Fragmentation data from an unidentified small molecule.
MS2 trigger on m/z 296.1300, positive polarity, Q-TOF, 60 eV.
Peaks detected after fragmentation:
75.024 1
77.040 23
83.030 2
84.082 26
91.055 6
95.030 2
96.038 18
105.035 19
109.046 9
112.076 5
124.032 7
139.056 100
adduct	[M+H]+
formula	C15H18FNO4
smiles	COc1ccc(CC(=O)N2CCCC(C(=O)O)C2)cc1F
